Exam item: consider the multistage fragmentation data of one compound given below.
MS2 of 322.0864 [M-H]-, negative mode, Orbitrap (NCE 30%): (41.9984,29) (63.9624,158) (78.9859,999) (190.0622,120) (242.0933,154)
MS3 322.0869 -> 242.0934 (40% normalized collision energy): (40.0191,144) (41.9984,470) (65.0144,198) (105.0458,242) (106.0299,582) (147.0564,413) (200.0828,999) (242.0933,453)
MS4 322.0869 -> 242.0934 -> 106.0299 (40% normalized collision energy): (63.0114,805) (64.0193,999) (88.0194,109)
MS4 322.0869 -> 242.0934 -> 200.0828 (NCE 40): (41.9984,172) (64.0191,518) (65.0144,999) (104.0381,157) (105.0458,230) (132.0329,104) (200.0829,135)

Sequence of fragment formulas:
C14H16N3O4S- -(CH4O2S)-> C13H12N3O2- -(C2H2O)-> C11H10N3O-
Formula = C14H17N3O4S
Smiles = Cc1ccc(-c2cc(C(=O)N3CCC(S(C)(=O)=O)C3)n[nH]2)o1
